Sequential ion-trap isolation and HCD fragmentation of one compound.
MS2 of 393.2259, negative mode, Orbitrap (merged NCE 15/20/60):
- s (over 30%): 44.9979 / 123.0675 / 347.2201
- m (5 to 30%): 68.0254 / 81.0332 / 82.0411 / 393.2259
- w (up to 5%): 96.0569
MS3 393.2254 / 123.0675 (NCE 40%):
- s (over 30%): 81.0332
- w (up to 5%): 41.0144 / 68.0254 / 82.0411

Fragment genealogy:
C18H29N6O4-, minus C13H22N2O4 gives C5H7N4-
Q: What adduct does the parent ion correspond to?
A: [M+HCOO]-
Q: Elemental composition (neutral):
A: C17H28N6O2
Q: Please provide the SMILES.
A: O=C(NCC1(N2CCOCC2)CCCCC1)N1CCn2cnnc2C1
